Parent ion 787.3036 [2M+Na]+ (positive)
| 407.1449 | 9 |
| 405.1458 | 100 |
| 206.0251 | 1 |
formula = C18H26N2O5S
rdbe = 7
instrument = Bruker timsTOF Pro 2
collision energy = 60 eV
ccs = 274.7
